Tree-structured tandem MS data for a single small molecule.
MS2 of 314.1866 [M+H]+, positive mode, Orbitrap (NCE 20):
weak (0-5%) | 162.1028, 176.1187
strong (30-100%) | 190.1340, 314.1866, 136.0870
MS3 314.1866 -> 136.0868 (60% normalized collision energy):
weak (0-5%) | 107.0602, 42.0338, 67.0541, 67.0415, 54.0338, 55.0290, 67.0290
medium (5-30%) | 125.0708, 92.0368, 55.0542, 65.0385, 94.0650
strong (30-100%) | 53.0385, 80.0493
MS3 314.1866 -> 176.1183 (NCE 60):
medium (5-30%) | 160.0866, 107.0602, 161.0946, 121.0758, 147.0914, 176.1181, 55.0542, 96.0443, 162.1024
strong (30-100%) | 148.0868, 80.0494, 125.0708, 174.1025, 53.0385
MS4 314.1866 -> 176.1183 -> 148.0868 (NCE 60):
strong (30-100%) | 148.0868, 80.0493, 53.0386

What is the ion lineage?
C18H24N3O2+ -(C11H14O2)-> C7H10N3+
C18H24N3O2+ -(C8H10O2)-> C10H14N3+ -(C2H4)-> C8H10N3+
- Composition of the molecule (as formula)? C18H23N3O2
- SMILES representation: COc1ccc(OC2CCN(c3ncc(C)c(C)n3)CC2)cc1
